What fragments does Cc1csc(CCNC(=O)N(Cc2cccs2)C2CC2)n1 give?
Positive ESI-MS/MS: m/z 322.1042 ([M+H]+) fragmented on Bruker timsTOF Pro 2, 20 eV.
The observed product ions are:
DOMINANT, >30%: 97.0107	169.0436 | INTERMEDIATE, 5-30%: 126.0373	154.0690	171.0403	239.0673	322.1043 | MINOR, <5%: 99.0065	265.0466
CCS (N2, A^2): 170.3
